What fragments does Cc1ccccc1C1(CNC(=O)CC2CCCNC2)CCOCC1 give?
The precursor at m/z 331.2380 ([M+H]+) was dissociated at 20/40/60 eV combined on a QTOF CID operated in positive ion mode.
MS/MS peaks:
- INTENSE [>30%]: 331.240 [C20H31N2O2+], 126.092 [C7H12NO+]
- MODERATE [5-30%]: 143.086 [C11H11+], 105.071 [C8H9+], 206.155 [C13H20NO+], 171.118 [C13H15+]
- FAINT [<5%]: 108.081 [C7H10N+], 128.063 [C10H8+], 145.102 [C11H13+], 83.050 [C5H7O+], 129.070 [C10H9+], 109.065 [C7H9O+]
